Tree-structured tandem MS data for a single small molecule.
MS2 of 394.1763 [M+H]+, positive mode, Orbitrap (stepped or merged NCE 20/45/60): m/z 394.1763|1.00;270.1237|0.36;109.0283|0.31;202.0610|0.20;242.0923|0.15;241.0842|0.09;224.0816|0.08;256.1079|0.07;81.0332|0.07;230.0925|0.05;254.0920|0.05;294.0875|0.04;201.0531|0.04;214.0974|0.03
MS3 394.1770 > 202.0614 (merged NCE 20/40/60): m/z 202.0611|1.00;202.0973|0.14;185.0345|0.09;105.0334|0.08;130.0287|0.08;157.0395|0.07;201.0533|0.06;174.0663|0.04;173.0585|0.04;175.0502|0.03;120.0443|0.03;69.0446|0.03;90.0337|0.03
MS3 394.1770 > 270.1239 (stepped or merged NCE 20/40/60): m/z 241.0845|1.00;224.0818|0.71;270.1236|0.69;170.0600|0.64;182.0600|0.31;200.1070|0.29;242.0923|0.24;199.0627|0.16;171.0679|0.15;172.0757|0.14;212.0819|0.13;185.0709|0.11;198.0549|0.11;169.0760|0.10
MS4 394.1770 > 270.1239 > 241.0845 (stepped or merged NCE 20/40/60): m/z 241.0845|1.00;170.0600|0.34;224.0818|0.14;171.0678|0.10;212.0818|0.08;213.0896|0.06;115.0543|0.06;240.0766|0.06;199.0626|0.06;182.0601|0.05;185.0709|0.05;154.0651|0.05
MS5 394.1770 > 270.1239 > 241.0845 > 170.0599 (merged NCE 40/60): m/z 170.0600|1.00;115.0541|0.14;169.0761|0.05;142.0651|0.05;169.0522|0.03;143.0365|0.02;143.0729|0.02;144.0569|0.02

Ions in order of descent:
C22H24N3O4+ -(C12H16O2)-> C10H8N3O2+
{"formula": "C22H23N3O4", "smiles": "C=C(C)COc1ccc(-c2nc(N)ncc2Oc2ccccc2OCC)c(O)c1"}
